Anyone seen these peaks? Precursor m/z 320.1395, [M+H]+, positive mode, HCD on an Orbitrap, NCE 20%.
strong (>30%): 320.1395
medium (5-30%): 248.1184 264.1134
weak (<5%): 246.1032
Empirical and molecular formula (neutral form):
C19H17N3O2
Give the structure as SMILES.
CCOC(=O)c1nc(N2CCc3ccccc32)c2ccccc2n1
Proper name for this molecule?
ethyl 4-(2,3-dihydro-1H-indol-1-yl)quinazoline-2-carboxylate
